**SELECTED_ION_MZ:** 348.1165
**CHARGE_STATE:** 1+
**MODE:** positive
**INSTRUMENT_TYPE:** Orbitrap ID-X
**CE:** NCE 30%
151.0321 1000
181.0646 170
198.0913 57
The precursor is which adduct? [M+H]+. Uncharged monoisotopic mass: 347.1092. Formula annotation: C20H17N3OS. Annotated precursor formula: C20H18N3OS+. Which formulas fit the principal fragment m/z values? 198.0913 C13H12NO+, 181.0646 C13H9O+, 151.0321 C7H7N2S+. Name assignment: N-[(4-methylpyridin-2-yl)carbamothioyl]biphenyl-4-carboxamide. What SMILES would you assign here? Cc1ccnc(NC(=S)NC(=O)c2ccc(-c3ccccc3)cc2)c1.
